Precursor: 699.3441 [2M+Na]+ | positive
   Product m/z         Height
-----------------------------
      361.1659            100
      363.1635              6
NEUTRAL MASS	338.1776
FORMULA	C16H26N4O2S
INSTRUMENT	Bruker timsTOF Pro 2
COLLISION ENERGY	60 eV
CCS	273.8
